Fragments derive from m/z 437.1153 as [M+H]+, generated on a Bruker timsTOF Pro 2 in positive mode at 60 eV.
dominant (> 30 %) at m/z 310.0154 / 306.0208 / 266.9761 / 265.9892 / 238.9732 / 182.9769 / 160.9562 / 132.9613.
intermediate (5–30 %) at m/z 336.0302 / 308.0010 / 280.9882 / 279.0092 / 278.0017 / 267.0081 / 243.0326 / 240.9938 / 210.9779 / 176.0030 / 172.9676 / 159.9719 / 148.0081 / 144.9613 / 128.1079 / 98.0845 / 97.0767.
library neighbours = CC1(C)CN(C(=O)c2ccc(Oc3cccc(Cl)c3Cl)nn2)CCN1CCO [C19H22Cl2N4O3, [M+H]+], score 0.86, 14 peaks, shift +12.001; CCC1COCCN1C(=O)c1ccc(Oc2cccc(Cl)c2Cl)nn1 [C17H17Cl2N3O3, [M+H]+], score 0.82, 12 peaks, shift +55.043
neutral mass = 436.1069
formula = C20H22Cl2N4O3
fragments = 310.0154 C13H10Cl2N3O2+, 160.9562 C6H3Cl2O+, 132.9613 C5H3Cl2+
rdbe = 11
smiles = O=C(c1ccc(Oc2cccc(Cl)c2Cl)nn1)N1CCN(CC2CCOC2)CC1
